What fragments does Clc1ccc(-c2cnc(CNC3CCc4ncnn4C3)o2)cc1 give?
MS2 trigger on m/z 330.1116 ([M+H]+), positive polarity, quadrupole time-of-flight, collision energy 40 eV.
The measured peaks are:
mz_array = { 101.039, 102.047, 122.072, 137.016, 151.099, 180.021, 192.022 };
intensity_array = { 2.1, 5.4, 4.3, 100.0, 3.9, 3.1, 16.7 };
assignment = ["", "", "C6H8N3+", "", "C7H11N4+", "C9H7ClNO+", "C10H7ClNO+"]
